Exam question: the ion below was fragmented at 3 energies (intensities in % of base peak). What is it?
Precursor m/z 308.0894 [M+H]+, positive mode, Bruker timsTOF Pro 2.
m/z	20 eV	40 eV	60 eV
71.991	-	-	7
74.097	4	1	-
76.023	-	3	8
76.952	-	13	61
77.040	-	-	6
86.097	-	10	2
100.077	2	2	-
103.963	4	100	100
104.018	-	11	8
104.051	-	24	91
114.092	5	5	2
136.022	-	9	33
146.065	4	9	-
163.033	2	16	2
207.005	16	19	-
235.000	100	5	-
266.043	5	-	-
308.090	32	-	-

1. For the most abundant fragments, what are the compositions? 235.000 C10H7N2OS2+; 207.005 C9H7N2S2+; 163.033 C8H7N2S+; 104.018 C3H6NOS+; 86.097 C5H12N+
2. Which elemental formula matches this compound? C14H17N3OS2
3. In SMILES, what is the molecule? CC(C)N(C)C(=O)CSc1nc(-c2ccccc2)ns1
